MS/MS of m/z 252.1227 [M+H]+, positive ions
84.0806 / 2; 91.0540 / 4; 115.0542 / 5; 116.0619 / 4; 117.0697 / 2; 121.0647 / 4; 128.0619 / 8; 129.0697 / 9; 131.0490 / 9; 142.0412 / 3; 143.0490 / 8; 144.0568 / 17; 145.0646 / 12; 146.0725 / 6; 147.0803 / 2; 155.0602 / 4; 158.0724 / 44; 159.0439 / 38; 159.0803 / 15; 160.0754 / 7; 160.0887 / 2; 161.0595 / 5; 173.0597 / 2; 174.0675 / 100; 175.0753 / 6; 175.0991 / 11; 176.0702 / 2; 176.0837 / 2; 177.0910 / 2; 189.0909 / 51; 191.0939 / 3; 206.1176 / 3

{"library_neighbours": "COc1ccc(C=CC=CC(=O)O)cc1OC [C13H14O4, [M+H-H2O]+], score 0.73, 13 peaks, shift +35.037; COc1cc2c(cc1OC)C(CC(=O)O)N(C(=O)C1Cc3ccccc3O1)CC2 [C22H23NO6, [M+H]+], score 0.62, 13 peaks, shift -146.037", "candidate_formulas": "C11H19F2NOS (-0.5 ppm), C13H17NO4 (-1.3 ppm), C8H18ClN5O2 (+2.1 ppm), C7H18N5O3P (+2.8 ppm), C14H18FNS (+4.1 ppm)", "formula": "C13H17NO4", "precursor_ion": "C13H18NO4+", "fragments": "189.0909 C12H13O2+; 175.0991 C11H13NO+; 174.0675 C11H10O2+; 159.0803 C11H11O+; 159.0439 C10H7O2+; 158.0724 C11H10O+; 145.0646 C10H9O+; 144.0568 C10H8O+", "smiles": "COc1ccc(OC)c2c1CCC(N)(C(=O)O)C2", "instrument": "Orbitrap ID-X", "collision_energy": "NCE 60"}
